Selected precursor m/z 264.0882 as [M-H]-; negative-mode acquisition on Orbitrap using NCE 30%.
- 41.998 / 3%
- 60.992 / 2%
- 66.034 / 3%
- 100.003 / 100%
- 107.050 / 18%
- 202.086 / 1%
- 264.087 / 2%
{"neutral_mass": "265.0950", "formula": "C13H15NO5", "fragments": "107.050 C7H7O-; 100.003 C3H2NO3-; 66.034 C4H4N-; 41.998 CNO-", "smiles": "O=C(O)C1C(O)CCN1C(=O)OCc1ccccc1", "name": "1-Cbz-3-hydroxy-pyrrolidine-2-carboxylic acid"}
